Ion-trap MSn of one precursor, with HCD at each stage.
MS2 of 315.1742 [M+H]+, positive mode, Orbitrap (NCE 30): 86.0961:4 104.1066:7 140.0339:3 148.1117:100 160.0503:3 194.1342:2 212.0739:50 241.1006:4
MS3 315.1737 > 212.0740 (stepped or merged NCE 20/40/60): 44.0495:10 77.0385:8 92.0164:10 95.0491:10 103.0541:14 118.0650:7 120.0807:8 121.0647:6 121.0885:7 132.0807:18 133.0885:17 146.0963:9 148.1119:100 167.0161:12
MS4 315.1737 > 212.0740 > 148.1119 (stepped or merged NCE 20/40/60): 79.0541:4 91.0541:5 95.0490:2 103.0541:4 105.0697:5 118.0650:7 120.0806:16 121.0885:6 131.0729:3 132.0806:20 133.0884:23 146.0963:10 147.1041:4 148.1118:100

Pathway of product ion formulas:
C15H27N2O3S+ -(C5H13NO)-> C10H14NO2S+ -(O2S)-> C10H14N+
1. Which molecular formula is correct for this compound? C15H26N2O3S
2. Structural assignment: CC(NCCC(C)(C)O)c1ccc(S(=O)(=O)N(C)C)cc1
3. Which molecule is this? 4-{1-[(3-hydroxy-3-methylbutyl)amino]ethyl}-N,N-dimethylbenzene-1-sulfonamide
